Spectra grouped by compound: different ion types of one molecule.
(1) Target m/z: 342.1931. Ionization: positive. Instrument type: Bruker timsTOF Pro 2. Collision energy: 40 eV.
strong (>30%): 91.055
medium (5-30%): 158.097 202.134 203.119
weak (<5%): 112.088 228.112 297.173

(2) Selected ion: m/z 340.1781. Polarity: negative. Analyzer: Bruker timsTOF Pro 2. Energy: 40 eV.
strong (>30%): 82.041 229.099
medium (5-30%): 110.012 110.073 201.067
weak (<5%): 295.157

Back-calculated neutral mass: 341.1858 from 342.1931 as [M+H]+, 341.1854 from 340.1781 as [M-H]-.
1. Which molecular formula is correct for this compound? C18H23N5O2
2. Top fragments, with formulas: from the [M+H]+ precursor, 203.119 C12H15N2O+, 202.134 C12H16N3+, 158.097 C11H12N+, 112.088 C5H10N3+, 91.055 C7H7+
3. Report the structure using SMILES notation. CCn1nccc1NC(=O)C1CCC(C(N)=O)N1Cc1ccccc1
4. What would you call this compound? (2R,5S)-1-benzyl-N2-(1-ethyl-1H-pyrazol-5-yl)pyrrolidine-2,5-dicarboxamide
